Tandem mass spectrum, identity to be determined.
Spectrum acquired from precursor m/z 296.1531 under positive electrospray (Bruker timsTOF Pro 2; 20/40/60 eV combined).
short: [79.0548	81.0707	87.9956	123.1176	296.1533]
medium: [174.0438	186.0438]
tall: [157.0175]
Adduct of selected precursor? [M+H]+. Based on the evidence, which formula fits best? C15H22ClN3O. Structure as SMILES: Cc1c(Cl)c(C(=O)N2CC3(CCC3)C2C(C)C)nn1C.
